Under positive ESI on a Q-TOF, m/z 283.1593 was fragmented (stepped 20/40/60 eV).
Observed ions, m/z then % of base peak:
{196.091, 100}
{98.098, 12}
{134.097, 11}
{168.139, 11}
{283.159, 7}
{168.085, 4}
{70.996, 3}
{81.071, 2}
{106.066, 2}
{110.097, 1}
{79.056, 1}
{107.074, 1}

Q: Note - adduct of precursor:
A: [M+H]+
Q: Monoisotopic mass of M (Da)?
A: 282.1514
Q: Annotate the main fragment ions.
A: 196.091 C9H14N3S+, 168.139 C10H18NO+, 134.097 C9H12N+, 98.098 C6H12N+
Q: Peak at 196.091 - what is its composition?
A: C9H14N3S+
Q: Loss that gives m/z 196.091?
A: C4H9NO
Q: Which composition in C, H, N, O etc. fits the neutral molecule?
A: C13H22N4OS
Q: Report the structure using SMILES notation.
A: CCCNC(=O)C1(NCc2csnn2)CCCCC1
